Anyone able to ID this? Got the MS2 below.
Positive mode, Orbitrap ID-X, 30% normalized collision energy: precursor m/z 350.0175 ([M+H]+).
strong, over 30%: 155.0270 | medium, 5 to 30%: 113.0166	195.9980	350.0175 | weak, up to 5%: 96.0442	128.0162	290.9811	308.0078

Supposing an [M+H]+ ion, M works out to 350.0175 - 1.0073 = 349.0102 Da.
Of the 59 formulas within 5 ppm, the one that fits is C15H12ClN3OS2 (-2.3 ppm, RDBE 11).
Diagnostic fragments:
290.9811 C13H8ClN2S2+, loss of C2H5NO
195.9980 C9H7ClNS+, loss of C6H6N2OS
155.0270 C6H7N2OS+, loss of C9H6ClNS
113.0166 C4H5N2S+, loss of C11H8ClNOS
Annotated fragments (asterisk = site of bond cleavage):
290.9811 *c1nc(CSc2ccnc3cc(Cl)ccc23)cs1
195.9980 *Sc1ccnc2cc(Cl)ccc12
155.0270 *Cc1csc(NC(C)=O)n1
113.0166 *Cc1csc(N*)n1
The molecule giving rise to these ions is CC(=O)Nc1nc(CSc2ccnc3cc(Cl)ccc23)cs1 (C15H12ClN3OS2).
